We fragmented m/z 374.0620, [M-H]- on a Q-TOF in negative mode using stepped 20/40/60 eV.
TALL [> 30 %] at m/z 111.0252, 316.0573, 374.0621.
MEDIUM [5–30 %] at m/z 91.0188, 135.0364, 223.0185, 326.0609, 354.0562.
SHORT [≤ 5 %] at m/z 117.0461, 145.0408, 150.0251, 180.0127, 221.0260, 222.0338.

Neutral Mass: 375.0689
Formula: C17H14FN3O4S
Fragments: 354.0562 C17H12N3O4S-, 326.0609 C16H12N3O3S-, 316.0573 C15H11FN3O2S-, 111.0252 C6H4FO-, 91.0188 C6H3O-
Smiles: Cc1oc(C(N)=O)cc1-c1csc(NC(=O)COc2ccccc2F)n1
